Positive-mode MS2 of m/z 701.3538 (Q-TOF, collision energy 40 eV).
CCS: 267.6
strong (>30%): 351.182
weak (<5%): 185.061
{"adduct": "[2M+H]+", "neutral_mass": "350.1743", "formula": "C20H22N4O2", "groups": "amide, methoxy, benzene ring", "smiles": "CCc1nnc2n1CC(NC(=O)c1cc3ccccc3cc1OC)CC2"}
